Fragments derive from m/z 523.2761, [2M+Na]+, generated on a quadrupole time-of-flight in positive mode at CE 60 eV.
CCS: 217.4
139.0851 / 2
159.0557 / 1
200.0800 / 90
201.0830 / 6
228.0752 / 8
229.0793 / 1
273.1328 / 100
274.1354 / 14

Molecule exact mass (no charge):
250.1430
What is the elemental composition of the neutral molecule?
C12H18N4O2
What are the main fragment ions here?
273.1328 C12H18N4NaO2+; 228.0752 C10H11N3NaO2+; 200.0800 C9H11N3NaO+
What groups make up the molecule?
amide, pyrazole
Inferred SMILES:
CC(NC(=O)c1n[nH]c2c1CCC2)C(=O)N(C)C
